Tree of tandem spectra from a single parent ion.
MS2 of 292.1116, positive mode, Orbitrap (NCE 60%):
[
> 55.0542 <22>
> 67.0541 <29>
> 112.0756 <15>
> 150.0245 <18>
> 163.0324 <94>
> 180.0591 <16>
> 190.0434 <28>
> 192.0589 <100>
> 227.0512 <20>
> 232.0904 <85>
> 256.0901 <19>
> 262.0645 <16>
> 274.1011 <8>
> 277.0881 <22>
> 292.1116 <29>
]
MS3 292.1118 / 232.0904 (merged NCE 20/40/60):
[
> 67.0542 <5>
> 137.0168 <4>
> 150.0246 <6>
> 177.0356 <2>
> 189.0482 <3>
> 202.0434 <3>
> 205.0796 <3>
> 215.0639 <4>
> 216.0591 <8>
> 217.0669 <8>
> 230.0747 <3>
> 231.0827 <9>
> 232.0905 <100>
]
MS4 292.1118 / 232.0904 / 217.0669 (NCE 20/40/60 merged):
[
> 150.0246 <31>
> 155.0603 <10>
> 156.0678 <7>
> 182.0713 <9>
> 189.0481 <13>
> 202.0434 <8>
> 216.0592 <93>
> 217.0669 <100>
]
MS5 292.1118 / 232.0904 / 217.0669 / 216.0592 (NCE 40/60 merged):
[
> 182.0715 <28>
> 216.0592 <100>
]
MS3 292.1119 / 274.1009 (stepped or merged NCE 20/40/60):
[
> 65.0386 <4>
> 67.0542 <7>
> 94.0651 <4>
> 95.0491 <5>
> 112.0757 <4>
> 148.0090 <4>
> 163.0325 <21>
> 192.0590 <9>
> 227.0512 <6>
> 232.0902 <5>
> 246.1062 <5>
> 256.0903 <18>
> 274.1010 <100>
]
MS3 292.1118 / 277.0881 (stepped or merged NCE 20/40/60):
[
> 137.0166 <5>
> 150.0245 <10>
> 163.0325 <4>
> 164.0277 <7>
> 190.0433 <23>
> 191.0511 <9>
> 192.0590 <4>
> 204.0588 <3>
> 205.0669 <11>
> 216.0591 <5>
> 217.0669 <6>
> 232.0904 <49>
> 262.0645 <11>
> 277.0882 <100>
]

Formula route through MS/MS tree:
C14H18N3O2S+, minus C2H4O2 gives C12H14N3S+, minus CH3 gives C11H11N3S+, minus H gives C11H10N3S+
C14H18N3O2S+, minus H2O gives C14H16N3OS+
C14H18N3O2S+, minus CH3 gives C13H15N3O2S+
{"adduct": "[M+H]+", "formula": "C14H17N3O2S", "smiles": "CCc1cc2c(N3CC(C)C(C(=O)O)C3)ncnc2s1"}
